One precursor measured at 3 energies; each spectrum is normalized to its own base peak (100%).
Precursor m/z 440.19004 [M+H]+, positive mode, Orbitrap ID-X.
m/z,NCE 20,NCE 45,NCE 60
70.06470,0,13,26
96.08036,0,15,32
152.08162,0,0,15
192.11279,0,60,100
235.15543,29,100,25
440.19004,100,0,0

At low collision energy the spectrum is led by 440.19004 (C20H25F3N5O3+); at high energy, 192.11279 (C10H14N3O+) takes over.
Q: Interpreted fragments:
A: 235.15543 C12H19N4O+; 192.11279 C10H14N3O+; 152.08162 C7H10N3O+; 96.08036 C6H10N+; 70.06470 C4H8N+
Q: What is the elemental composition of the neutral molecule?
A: C20H24F3N5O3
Q: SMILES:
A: Cn1nc(C2CCN(CC(=O)Nc3ccc(OC(F)(F)F)cc3)CC2)n(C2CC2)c1=O
